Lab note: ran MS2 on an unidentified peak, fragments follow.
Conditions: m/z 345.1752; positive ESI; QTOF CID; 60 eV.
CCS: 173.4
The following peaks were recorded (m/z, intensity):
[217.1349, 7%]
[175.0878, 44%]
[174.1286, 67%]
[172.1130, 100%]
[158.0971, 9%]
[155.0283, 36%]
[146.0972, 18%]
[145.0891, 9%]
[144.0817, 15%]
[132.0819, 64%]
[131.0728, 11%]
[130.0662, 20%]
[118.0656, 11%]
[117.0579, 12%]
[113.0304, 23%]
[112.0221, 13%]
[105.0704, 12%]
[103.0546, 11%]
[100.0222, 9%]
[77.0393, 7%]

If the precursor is [M+H]+, then M = 345.1752 - 1.0073 = 344.1679 Da.
49 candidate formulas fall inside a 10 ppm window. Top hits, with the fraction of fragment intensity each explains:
C15H25FN4O2S -0.9 ppm, 100%
C16H29N2O2PS -2.4 ppm, 100%
C18H24N4OS +2.4 ppm, 100%
C11H21FN10S +6.9 ppm, 93%
Fragment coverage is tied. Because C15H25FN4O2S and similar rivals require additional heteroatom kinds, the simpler C18H24N4OS is chosen (+2.4 ppm; RDBE 9).
Assign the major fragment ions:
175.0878 C10H11N2O+, loss of C8H14N2S
174.1286 C12H16N+, loss of C6H9N3OS
172.1130 C12H14N+, loss of C6H11N3OS
155.0283 C6H7N2OS+, loss of C12H18N2
132.0819 C9H10N+, loss of C9H15N3OS
130.0662 C9H8N+, loss of C9H17N3OS
113.0304 C5H7NS+, loss of C13H18N3O
These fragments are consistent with 3-[(4-methyl-1,3-thiazol-5-yl)methyl]-1-{1-[3-(pyrrolidin-1-yl)phenyl]ethyl}urea, C18H24N4OS (Cc1ncsc1CNC(=O)NC(C)c1cccc(N2CCCC2)c1).
Stereochemistry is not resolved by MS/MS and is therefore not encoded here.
